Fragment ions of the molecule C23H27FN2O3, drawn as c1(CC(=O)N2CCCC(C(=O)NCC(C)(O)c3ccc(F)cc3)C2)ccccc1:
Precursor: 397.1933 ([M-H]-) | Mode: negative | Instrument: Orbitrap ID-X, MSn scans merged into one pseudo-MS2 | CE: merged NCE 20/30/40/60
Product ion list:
intense (above 30% of base peak): 183.114 [C9H15N2O2-], 279.151 [C15H20FN2O2-]
moderate (5-30%): 41.998 [CNO-], 70.030 [C3H4NO-], 72.045 [C3H6NO-], 95.030 [C6H4F-], 98.025 [C4H4NO2-], 114.056 [C5H8NO2-], 126.056 [C6H8NO2-], 137.041 [C8H6FO-], 154.087 [C8H12NO2-], 165.103 [C9H13N2O-], 250.125 [C14H17FNO2-], 397.194 [C23H26FN2O3-]
faint (below 5%): 141.103 [C7H13N2O-], 150.072 [C9H9FN-]
